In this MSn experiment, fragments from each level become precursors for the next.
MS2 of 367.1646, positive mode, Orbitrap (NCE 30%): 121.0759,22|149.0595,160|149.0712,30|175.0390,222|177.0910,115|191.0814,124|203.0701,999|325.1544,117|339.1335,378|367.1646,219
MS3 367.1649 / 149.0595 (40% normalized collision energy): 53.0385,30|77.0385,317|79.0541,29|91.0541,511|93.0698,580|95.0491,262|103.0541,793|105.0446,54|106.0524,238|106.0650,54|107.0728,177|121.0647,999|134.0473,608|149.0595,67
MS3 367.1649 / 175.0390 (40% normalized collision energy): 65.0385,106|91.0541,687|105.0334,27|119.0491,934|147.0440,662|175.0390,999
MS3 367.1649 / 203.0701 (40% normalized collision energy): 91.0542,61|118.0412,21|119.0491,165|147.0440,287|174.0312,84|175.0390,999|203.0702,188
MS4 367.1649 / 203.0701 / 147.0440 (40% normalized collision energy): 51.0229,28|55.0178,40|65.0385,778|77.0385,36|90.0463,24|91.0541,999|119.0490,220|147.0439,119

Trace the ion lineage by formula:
C21H23N2O4+, minus C12H14N2O2 gives C9H9O2+
C21H23N2O4+, minus C11H16N2O gives C10H7O3+
C21H23N2O4+, minus C9H12N2O gives C12H11O3+, minus C3H4O gives C9H7O2+
Which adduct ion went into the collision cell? [M+H]+. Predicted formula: C21H22N2O4. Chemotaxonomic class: Benzenoids > Benzene and substituted derivatives > Anilides. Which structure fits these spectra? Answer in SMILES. CCOc1ccc2oc(C)c(C(=O)Nc3ccc(N(C)C(C)=O)cc3)c2c1. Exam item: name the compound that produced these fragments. 5-ETHOXY-2-METHYL-N-[4-(N-METHYLACETAMIDO)PHENYL]-1-BENZOFURAN-3-CARBOXAMIDE.
